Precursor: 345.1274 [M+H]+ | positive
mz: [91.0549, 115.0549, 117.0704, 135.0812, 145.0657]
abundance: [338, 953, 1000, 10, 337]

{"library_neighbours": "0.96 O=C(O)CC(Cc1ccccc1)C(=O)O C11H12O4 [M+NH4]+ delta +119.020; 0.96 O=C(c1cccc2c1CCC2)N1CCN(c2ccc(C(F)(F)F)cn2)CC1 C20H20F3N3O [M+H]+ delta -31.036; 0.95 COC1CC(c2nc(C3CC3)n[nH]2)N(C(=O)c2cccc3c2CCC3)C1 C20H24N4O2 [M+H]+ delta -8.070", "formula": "C18H20N2O3S", "smiles": "c1ccc2c(c1C(=O)Nc1cc(C)ccc1NS(C)(=O)=O)CCC2", "instrument": "Bruker timsTOF Pro 2", "collision_energy": "60 eV", "ccs": "253.3"}
